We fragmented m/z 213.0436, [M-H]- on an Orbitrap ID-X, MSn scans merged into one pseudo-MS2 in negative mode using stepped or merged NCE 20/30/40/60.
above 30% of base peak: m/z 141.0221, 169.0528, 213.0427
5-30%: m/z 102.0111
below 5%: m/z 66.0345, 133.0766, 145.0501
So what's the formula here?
C9H11ClN2O2
What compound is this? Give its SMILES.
OC(=O)C(C)n1cc(Cl)c(C2CC2)n1
